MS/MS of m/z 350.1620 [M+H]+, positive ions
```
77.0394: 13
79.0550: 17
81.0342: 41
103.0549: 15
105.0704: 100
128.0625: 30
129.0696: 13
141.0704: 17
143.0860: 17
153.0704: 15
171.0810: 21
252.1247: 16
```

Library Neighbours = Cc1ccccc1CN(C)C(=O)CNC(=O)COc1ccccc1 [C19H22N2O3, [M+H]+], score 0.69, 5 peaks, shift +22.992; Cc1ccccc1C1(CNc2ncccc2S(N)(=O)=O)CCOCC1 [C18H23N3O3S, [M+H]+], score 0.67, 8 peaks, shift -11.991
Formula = C19H19N5O2
Precursor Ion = C19H20N5O2+
Fragments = 252.1247 C14H14N5+, 171.0810 C12H11O+, 143.0860 C11H11+, 141.0704 C11H9+, 105.0704 C8H9+, 103.0549 C8H7+, 81.0342 C5H5O+, 79.0550 C6H7+
Diagnostic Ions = 77.0394 = phenyl
Groups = benzene ring, furan, pyrazole, pyrimidine
Smiles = Cn1ncc2c(NCc3cccc(COCc4ccco4)c3)ncnc21
Instrument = Bruker timsTOF Pro 2
Collision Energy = 40 eV
Ccs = 181.8
